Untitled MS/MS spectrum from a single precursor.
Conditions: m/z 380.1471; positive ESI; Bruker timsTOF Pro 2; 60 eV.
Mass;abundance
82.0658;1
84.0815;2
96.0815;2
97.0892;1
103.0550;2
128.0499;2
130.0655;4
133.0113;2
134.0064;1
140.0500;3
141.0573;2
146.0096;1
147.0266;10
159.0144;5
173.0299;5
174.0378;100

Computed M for [M+H]+: 380.1471 - 1.0073 = 379.1398
Within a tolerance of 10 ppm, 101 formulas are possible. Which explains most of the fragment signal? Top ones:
C15H18FN7O4 -1.6 ppm, 100%
C18H25N3O2S2 +2.6 ppm, 100%
C16H22N5O4P -2.9 ppm, 100%
Fragments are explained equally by C18H25N3O2S2 and C15H18FN7O4; identified formula C18H25N3O2S2 (+2.6 ppm, RDBE 8).
Consistent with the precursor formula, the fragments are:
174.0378 C10H8NS+, loss of C8H18N2O2S
173.0299 C10H7NS+, loss of C8H19N2O2S
159.0144 C9H5NS+, loss of C9H21N2O2S
Cleavage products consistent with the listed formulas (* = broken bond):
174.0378 *c1cccc(-c2nc(C)cs2)c1
173.0299 *c1cccc(-c2nc(C)cs2)c1
159.0144 *c1cccc(-c2nc(*)cs2)c1
Structure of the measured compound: ethyl({1-[3-(4-methyl-1,3-thiazol-2-yl)benzenesulfonyl]piperidin-4-yl}methyl)amine, C18H25N3O2S2, C1(CNCC)CCN(S(=O)(=O)c2cccc(-c3nc(C)cs3)c2)CC1.
Similar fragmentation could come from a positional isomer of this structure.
